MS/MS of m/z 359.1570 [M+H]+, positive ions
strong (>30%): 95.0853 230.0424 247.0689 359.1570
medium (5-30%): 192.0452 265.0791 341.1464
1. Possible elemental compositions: C16H32Cl2O2S (-0.8 ppm), C20H20F2N2O2 (+1.2 ppm), C17H21F3N2O3 (-2.0 ppm), C10H18F4N8O2 (+2.3 ppm), C10H27ClN8S2 (+2.4 ppm); 39 CHNOPSFCl formulas within 5 ppm
2. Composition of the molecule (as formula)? C17H21F3N2O3
3. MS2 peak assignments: 341.1464 C17H20F3N2O2+, 247.0689 C10H10F3N2O2+, 230.0424 C10H7F3NO2+, 192.0452 C10H7FNO2+, 95.0853 C7H11+
4. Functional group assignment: amide, alcohol, benzene ring, trifluoromethyl
5. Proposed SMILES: CC(=O)Nc1cc(C(=O)NC2CCC(CO)CC2)cc(C(F)(F)F)c1
6. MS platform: Orbitrap ID-X
7. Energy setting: NCE 20
